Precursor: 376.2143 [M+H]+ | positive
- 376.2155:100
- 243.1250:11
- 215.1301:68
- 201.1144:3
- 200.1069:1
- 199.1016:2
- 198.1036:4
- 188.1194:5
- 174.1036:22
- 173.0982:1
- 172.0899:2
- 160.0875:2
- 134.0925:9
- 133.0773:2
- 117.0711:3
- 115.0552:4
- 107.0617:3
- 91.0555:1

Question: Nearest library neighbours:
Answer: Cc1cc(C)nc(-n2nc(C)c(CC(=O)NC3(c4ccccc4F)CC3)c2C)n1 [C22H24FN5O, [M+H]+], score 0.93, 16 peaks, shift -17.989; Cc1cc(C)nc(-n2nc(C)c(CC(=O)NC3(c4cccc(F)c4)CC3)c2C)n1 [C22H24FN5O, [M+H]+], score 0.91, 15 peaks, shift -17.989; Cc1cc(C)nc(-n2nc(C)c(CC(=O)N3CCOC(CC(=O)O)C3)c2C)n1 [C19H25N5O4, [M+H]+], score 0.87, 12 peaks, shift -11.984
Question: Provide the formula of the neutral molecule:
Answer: C22H25N5O
Question: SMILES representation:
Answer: Cc1cc(C)nc(-n2nc(C)c(CC(=O)NC3(c4ccccc4)CC3)c2C)n1
Question: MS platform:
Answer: Bruker timsTOF Pro 2
Question: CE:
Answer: stepped 20/40/60 eV
Question: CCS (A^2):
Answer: 198.0
